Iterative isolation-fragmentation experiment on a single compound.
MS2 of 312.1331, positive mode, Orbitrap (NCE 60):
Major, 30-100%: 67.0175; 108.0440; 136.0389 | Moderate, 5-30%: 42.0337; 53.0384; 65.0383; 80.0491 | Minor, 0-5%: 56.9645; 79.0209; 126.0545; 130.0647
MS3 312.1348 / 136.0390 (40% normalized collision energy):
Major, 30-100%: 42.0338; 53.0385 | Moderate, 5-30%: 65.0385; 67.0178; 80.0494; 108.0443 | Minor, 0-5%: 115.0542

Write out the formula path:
C17H18N3O3+, minus C10H12N2O gives C7H6NO2+
Q: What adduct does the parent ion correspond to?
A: [M+H]+
Q: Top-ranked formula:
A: C17H17N3O3
Q: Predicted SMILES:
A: C(=O)(c1cc(C)[nH]c(=O)c1)N1Cc2ccccc2CC1C(N)=O
Q: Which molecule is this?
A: (3S)-2-(2-hydroxy-6-methylpyridine-4-carbonyl)-1,2,3,4-tetrahydroisoquinoline-3-carboxamide
